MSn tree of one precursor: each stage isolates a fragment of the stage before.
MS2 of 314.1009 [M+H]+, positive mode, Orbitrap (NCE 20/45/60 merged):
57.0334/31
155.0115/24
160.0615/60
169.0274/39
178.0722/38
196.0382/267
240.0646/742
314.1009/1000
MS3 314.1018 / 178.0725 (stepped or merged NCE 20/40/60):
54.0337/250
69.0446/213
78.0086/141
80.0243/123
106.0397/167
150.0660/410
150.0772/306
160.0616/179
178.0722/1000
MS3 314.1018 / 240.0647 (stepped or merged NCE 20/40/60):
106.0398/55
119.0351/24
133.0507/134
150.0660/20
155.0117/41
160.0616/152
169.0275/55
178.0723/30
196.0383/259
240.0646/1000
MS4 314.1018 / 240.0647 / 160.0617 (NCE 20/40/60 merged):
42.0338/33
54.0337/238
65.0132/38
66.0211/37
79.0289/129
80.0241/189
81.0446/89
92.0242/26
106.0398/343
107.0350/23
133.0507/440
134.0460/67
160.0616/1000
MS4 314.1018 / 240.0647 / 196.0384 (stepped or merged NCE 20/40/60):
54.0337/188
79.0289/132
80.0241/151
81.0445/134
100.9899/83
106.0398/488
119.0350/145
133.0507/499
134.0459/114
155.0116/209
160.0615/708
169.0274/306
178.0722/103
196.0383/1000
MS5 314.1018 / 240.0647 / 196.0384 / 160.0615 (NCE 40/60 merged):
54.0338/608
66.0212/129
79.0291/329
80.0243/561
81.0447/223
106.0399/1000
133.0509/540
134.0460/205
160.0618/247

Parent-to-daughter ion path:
C12H17ClN5O3+, minus C5H9ClO2 gives C7H8N5O+
C12H17ClN5O3+, minus C3H6O2 gives C9H11ClN5O+, minus C2H5ClO gives C7H6N5+
C12H17ClN5O3+, minus C3H6O2 gives C9H11ClN5O+, minus C2H4O gives C7H7ClN5+, minus ClH gives C7H6N5+
{"formula": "C12H16ClN5O3", "smiles": "OCC(O)Cn1cnc(Cl)c2nc(N3CCOCC3)nc1-2", "name": "3-[6-chloro-8-(4-morpholinyl)-3H-purin-3-yl]-1,2-propanediol"}
